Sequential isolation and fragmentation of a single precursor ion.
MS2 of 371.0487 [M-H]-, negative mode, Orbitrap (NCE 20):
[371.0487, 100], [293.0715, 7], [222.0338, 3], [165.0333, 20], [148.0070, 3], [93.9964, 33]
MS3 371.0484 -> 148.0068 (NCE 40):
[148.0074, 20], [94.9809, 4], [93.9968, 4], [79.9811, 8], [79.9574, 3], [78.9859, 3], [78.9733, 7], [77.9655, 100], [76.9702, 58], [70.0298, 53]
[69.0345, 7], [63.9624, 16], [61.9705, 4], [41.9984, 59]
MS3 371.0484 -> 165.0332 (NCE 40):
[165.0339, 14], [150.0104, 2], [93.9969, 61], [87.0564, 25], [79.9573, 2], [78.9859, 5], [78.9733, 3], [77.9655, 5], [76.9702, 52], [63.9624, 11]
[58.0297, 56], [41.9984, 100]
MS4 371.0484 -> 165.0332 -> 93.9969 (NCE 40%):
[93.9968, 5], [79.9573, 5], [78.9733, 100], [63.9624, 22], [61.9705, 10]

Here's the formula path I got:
C13H15N4O5S2- -(C9H9N3O2S)-> C4H6NO3S-
C13H15N4O5S2- -(C9H6N2O2S)-> C4H9N2O3S- -(C3H5NO)-> CH4NO2S-
Give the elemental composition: C13H16N4O5S2. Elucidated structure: CS(=O)(=O)NC(=O)CCNC(=O)CCc1nc(-c2ccsc2)no1.
